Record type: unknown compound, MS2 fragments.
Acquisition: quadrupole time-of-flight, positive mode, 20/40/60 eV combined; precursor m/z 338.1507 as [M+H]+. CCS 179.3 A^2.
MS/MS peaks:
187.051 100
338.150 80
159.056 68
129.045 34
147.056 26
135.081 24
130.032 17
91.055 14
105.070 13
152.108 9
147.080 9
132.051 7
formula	C19H19N3O3
smiles	COc1ccccc1CCNC(=O)Cn1cnc2ccccc2c1=O
